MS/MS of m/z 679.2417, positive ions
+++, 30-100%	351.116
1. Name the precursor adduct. [2M+Na]+
2. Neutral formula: C13H15F3N6O
3. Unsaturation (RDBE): 8
4. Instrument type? Bruker timsTOF Pro 2
5. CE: 20 eV
6. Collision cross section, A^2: 255.6
